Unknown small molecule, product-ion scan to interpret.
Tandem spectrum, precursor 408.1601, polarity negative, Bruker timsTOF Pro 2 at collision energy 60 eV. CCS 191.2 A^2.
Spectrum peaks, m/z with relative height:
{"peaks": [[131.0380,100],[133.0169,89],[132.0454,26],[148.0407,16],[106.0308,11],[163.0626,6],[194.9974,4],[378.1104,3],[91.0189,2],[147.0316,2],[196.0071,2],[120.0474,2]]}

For [M-H]- the neutral molecule weighs 408.1601 + 1.0073 = 409.1674.
Elemental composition C19H27N3O5S (+0.6 ppm, RDBE 8), picked from 123 formulas within 10 ppm.
With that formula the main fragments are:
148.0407 C8H6NO2-, loss of C11H20N2O3S
132.0454 C8H6NO-, loss of C11H20N2O4S
131.0380 C8H5NO-, loss of C11H21N2O4S
106.0308 C6H4NO-, loss of C13H22N2O4S
Substructure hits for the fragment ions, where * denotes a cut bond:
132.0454 *c1ccc(*)c(NC(C)=O)c1
131.0380 *c1ccc(*)c(NC(C)=O)c1
Result: N-(2-methoxy-5-{[2-(pyrrolidine-1-carbonyl)piperidin-1-yl]sulfonyl}phenyl)acetamide | C19H27N3O5S | COc1ccc(S(=O)(=O)N2CCCCC2C(=O)N2CCCC2)cc1NC(C)=O
